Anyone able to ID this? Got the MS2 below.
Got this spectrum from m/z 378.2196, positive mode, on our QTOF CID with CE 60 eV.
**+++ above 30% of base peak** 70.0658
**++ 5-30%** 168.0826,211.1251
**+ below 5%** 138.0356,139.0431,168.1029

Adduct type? [M+H]+. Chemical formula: C20H28FN3O3. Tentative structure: COc1cc(F)ccc1N1CCN(C(=O)C2CCCN2C(=O)C(C)C)CC1.
